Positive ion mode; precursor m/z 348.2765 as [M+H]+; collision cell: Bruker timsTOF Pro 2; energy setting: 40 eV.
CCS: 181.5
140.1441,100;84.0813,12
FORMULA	C19H33N5O
FRAGMENTS	140.1441 C9H18N+, 84.0813 C5H10N+
SMILES	CCn1cnnc1C1CCN(C(=O)C2CCCCN2CC(C)C)CC1
